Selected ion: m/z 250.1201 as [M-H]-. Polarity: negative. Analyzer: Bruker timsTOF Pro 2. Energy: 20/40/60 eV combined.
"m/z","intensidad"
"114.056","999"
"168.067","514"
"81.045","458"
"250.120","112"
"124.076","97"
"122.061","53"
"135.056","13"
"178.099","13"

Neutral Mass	251.1270
Formula	C12H17N3O3
Fragments	168.067 C8H10NO3-; 114.056 C5H8NO2-; 81.045 C4H5N2-
Smiles	Cc1cnn(CCC(=O)N2CCCC2C(=O)O)c1
Name	1-[3-(4-methyl-1H-pyrazol-1-yl)propanoyl]pyrrolidine-2-carboxylic acid
